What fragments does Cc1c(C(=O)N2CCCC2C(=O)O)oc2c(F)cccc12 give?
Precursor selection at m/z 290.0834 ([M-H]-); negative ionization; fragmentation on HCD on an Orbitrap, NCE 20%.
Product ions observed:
strong (>30%): 149.0404 [C9H6FO-] 246.0932 [C14H13FNO2-] 290.0833 [C15H13FNO4-]
medium (5-30%): 121.0455 [C8H6F-] 177.0353 [C10H6FO2-] 189.0717 41.9981 [CNO-]
weak (<5%): 193.0302 108.0451 [C6H6NO-]
